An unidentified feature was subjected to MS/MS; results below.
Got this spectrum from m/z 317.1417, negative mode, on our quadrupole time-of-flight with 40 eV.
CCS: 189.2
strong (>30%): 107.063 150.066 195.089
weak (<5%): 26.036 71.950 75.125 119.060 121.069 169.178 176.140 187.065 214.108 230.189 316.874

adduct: [M-H]-
fragments: 150.066 C7H8N3O-
formula: C16H19FN4O2
rdbe: 9
groups: amide; pyridine; pyrazole; aryl fluoride
smiles: CC1Cc2c(C(=O)NCCc3ncccc3F)n[nH]c2C(C)O1
